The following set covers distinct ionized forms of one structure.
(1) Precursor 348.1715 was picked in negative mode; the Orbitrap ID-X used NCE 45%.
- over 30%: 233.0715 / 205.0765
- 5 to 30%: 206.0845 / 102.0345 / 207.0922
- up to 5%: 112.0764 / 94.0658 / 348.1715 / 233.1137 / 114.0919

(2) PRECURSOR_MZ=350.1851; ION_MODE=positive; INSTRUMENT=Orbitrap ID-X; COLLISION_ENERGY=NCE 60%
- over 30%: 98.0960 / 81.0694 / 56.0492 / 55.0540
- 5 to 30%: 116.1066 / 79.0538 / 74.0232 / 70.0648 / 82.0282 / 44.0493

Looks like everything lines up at 349.1788 from 348.1715 as [M-H]-, 349.1778 from 350.1851 as [M+H]+ neutral.
Q: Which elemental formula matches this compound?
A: C21H23N3O2
Q: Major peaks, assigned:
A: from the [M-H]- precursor, 233.0715 C15H9N2O-; 207.0922 C14H11N2-; 206.0845 C14H10N2-; 205.0765 C14H9N2-; 112.0764 C6H10NO-
Q: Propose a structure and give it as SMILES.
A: CC1CCC(O)CN1C(=O)Nc1c(-c2ccccc2)[nH]c2ccccc12
